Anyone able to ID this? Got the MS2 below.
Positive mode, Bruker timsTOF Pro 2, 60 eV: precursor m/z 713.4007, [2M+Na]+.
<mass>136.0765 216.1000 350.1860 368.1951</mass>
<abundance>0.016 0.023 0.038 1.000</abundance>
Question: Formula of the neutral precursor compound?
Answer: C19H27N3O3
Question: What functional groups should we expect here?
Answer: amide, methoxy, pyridine, piperidine
Question: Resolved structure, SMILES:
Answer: N1(C(=O)C2CC2C)CCCCC1C(=O)NCc1ccc(C)nc1OC
